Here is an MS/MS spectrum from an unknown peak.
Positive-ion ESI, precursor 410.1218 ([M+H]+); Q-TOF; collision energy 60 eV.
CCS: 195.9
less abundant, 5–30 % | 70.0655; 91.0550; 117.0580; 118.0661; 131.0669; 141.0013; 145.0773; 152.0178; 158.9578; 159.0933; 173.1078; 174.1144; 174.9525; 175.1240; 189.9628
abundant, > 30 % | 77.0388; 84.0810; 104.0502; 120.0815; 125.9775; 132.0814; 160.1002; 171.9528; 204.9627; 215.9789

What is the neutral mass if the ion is [M+H]+? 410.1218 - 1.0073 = 409.1145 Da.
175 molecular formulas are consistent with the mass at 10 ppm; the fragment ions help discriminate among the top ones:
C16H28NO5PS2 -0.3 ppm, 98%
C17H28ClNO4S2 -0.7 ppm, 98%
C18H23N3O4S2 +3.7 ppm, 98%
Fragment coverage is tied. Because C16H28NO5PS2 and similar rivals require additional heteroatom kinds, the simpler C18H23N3O4S2 is chosen (+3.7 ppm; RDBE 9).
Key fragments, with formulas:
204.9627 C6H5O4S2+, loss of C12H19N3
160.1002 C10H12N2+, loss of C8H12NO4S2
132.0814 C9H10N+, loss of C9H14N2O4S2
104.0502 C7H6N+, loss of C11H18N2O4S2
84.0810 C5H10N+, loss of C13H14N2O4S2
Assign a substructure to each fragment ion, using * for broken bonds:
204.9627 *S(=O)(=O)c1ccsc1C(=O)OC
160.1002 *N1CCN(c2ccccc2)CC1
Annotation: COC(=O)c1sccc1S(=O)(=O)NCCN1CCN(c2ccccc2)CC1, C18H23N3O4S2
